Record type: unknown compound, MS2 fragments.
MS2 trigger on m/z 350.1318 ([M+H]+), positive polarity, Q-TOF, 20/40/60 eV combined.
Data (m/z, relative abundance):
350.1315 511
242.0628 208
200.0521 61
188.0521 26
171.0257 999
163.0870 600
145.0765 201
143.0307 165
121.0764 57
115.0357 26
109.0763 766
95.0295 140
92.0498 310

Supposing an [M+H]+ ion, M works out to 350.1318 - 1.0073 = 349.1245 Da.
formula_candidates=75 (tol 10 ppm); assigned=C17H17F2N3O3; error=+2.1 ppm; rdbe=10
Major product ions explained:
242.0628 C11H10F2NO3+, loss of C6H8N2
171.0257 C8H5F2O2+, loss of C9H13N3O
163.0870 C9H11N2O+, loss of C8H7F2NO2
109.0763 C6H9N2+, loss of C11H9F2NO3
92.0498 C6H6N+, loss of C11H12F2N2O3
Answer: 3-{[3-(difluoromethoxy)phenyl]formamido}-N-(6-methylpyridin-2-yl)propanamide; C17H17F2N3O3; Cc1cccc(NC(=O)CCNC(=O)c2cccc(OC(F)F)c2)n1
